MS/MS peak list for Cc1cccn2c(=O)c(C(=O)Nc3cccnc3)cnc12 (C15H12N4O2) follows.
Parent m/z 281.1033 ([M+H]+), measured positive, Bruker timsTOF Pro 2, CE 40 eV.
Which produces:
strong (>30%): 92.050 121.041 [C6H5N2O+] 187.051 [C10H7N2O2+]
medium (5-30%): 119.061 [C7H7N2+] 133.077 [C8H9N2+] 161.072 [C9H9N2O+]
weak (<5%): 110.061
Ion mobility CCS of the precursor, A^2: 164.5
